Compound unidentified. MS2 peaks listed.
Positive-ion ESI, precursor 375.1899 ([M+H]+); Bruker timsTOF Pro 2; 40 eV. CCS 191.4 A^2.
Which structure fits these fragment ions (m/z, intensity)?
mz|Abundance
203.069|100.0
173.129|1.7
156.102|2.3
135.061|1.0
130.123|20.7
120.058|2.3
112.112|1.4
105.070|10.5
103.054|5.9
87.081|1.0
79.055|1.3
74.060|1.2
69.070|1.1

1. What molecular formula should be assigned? C18H25F3N2O3
2. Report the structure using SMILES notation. CCC1(C)CN(C(=O)NC(C)c2ccc(OCC(F)(F)F)cc2)CCO1
